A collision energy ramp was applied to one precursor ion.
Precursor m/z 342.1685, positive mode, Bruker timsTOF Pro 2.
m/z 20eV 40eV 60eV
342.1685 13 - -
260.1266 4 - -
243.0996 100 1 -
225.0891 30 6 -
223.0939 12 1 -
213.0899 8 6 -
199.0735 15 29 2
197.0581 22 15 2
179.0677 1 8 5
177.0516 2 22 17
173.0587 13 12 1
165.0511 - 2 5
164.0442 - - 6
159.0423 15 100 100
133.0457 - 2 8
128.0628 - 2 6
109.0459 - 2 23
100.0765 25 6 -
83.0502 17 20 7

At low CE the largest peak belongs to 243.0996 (C13H14F3O+); by high CE, 159.0423 (C8H6F3+) is largest.
ADDUCT: [M+H]+
FRAGMENTS: 243.0996 C13H14F3O+, 225.0891 C13H12F3+, 199.0735 C11H10F3+, 197.0581 C11H8F3+, 159.0423 C8H6F3+, 100.0765 C5H10NO+, 83.0502 C5H7O+
FORMULA: C18H22F3NO2
SMILES: CC1CC1C(=O)NC(c1cccc(C(F)(F)F)c1)C1CCOCC1
